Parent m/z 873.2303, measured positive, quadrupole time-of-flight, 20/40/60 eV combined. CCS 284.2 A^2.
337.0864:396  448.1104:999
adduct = [2M+Na]+
formula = C22H20FN3O3S
precursor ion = C44H40F2N6NaO6S2+
